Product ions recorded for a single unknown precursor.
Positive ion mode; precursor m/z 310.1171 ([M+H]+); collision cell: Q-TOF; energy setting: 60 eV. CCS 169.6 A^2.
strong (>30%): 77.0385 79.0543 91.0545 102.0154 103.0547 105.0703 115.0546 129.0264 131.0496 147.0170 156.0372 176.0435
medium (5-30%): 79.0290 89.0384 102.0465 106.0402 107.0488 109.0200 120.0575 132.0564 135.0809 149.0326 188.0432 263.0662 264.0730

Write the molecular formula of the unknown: C15H14F3N3O
Putative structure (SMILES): COc1ccc2c(c1)CN(c1nccc(C(F)(F)F)n1)CC2
